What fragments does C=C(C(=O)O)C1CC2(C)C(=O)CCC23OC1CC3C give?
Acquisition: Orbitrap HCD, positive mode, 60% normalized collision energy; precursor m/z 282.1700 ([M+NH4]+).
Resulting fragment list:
131.0856 999
167.1070 765
123.0803 588
105.0697 546
107.0854 446
121.1012 372
119.0854 363
159.1170 362
